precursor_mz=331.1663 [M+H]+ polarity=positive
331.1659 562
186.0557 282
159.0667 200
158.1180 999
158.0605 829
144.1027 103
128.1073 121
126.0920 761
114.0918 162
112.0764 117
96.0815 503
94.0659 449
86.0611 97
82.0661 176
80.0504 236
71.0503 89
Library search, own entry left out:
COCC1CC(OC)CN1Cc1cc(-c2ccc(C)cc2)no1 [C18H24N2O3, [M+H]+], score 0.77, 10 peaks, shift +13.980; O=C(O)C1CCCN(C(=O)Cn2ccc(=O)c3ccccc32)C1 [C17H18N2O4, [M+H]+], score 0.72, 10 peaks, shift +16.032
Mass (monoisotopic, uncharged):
330.1580
Candidate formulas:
C18H22N2O4 (+3.2 ppm), C10H27ClN6O2S (-4.4 ppm), C11H27FN4O2S2 (+9.3 ppm), C15H24ClFN4O (-9.8 ppm); 48 CHNOPSFCl formulas within 10 ppm
Provide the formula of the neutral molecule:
C18H22N2O4
Elemental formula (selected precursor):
C18H23N2O4+
Identify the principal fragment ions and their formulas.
158.1180 C8H16NO2+; 158.0605 C10H8NO+; 126.0920 C7H12NO+
Identify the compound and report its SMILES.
COCC1CC(OC)CN1C(=O)Cn1ccc(=O)c2ccccc21
Which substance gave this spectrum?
1-{2-[(2S,4R)-4-methoxy-2-(methoxymethyl)pyrrolidin-1-yl]-2-oxoethyl}-1,4-dihydroquinolin-4-one
Instrument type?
Bruker timsTOF Pro 2
CE:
40 eV
Collision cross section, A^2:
176.2
